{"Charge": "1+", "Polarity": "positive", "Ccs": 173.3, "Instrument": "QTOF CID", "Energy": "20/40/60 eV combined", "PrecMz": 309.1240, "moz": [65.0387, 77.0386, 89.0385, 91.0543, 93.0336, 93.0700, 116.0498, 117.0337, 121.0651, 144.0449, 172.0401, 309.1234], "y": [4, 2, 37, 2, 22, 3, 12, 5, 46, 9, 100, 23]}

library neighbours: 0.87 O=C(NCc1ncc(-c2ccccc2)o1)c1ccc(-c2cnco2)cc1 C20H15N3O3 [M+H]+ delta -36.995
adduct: [M+H-CH3OH]+
formula: C19H20N2O4
fragments: 172.0401 C10H6NO2+; 144.0449 C9H6NO+; 121.0651 C8H9O+; 117.0337 C8H5O+; 116.0498 C8H6N+; 93.0336 C6H5O+; 89.0385 C7H5+; 65.0387 C5H5+
smiles: COC(=O)C1C2CCC(C2)C1NC(=O)c1ccc(-c2cnco2)cc1
